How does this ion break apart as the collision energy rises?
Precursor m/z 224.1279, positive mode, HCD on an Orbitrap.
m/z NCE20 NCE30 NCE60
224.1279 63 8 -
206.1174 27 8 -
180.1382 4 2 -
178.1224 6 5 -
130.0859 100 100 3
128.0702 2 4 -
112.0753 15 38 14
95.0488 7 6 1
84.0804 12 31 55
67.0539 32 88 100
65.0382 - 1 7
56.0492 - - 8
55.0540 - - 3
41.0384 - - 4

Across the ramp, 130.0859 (C6H12NO2+) is the base peak at the low end and 67.0539 (C5H7+) at the high end.
{"adduct": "[M+H]+", "fragments": "206.1174 C12H16NO2+, 130.0859 C6H12NO2+, 112.0753 C6H10NO+, 84.0804 C5H10N+, 67.0539 C5H7+", "formula": "C12H17NO3", "name": "1-(cyclopent-3-ene-1-carbonyl)piperidine-3-carboxylic acid", "smiles": "C1CCC(C(=O)O)CN1C(=O)C1CC=CC1"}
